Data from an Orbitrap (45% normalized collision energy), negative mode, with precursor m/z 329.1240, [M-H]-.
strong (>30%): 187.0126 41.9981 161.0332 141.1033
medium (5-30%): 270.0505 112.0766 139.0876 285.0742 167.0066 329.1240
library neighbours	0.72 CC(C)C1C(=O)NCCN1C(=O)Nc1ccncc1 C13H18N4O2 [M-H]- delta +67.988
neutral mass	330.1304
formula	C14H17F3N4O2
fragments	285.0742 C12H10F3N3O2-, 270.0505 C11H7F3N3O2-, 187.0126 C7H2F3N2O-, 161.0332 C6H4F3N2-, 141.1033 C7H13N2O-, 139.0876 C7H11N2O-, 112.0766 C6H10NO-, 41.9981 CNO-
groups	lactam; urea; pyridine; piperazine; trifluoromethyl
smiles	CC(C)C1C(=O)NCCN1C(=O)Nc1ccc(C(F)(F)F)nc1
